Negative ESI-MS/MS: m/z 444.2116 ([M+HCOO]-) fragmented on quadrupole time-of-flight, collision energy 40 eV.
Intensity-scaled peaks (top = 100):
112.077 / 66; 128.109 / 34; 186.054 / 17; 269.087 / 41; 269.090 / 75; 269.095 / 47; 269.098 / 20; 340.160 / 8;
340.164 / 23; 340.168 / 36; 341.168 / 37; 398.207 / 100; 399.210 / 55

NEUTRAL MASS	399.2134
PRECURSOR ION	C21H29F3N3O4-
FRAGMENTS	398.207 C20H27F3N3O2-; 340.164 C17H21F3N3O-; 269.090 C13H12F3N2O-; 128.109 C7H14NO-; 112.077 C6H10NO-
NEUTRAL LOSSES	CH2O2 (formic acid from the adduct) to 398.207
FORMULA	C20H28F3N3O2
RDBE	7
GROUPS	alcohol; tertiary amine; urea; benzene ring; pyrrolidine; trifluoromethyl
SMILES	N1(Cc2ccc(C(F)(F)F)cc2)CCC(NC(=O)N2CCCC2C(C)(C)O)C1
